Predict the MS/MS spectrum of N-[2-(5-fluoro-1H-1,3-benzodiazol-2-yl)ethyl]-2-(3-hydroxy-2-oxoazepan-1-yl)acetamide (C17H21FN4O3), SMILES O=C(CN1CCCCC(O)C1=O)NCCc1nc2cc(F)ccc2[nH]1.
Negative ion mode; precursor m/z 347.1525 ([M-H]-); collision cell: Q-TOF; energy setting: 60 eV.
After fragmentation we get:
strong (>30%): 149.0521 [C8H6FN2-]
medium (5-30%): 148.0445 [C8H5FN2-] 178.0792 [C9H9FN3-] 129.0453 [C8H5N2-] 161.0527 [C9H6FN2-]
CCS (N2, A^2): 176.4
